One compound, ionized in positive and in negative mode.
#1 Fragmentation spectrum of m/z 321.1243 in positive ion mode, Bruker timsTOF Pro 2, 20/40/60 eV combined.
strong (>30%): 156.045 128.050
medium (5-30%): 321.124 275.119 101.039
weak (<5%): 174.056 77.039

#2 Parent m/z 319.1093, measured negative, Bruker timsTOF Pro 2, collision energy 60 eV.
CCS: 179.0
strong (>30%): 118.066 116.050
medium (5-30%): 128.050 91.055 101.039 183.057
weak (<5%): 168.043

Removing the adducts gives 320.1170 from 321.1243 as [M+H]+; 320.1166 from 319.1093 as [M-H]-.
- Molecular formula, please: C19H16N2O3
- Exercise: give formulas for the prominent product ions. from the [M+H]+ precursor, 275.119 C18H15N2O+, 174.056 C10H8NO2+, 156.045 C10H6NO+, 128.050 C9H6N+, 101.039 C8H5+
- Best-matching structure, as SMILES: O=C(NC(Cc1ccccc1)C(=O)O)c1cccc2cccnc12
- Best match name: (2S)-3-phenyl-2-[(quinolin-8-yl)formamido]propanoic acid
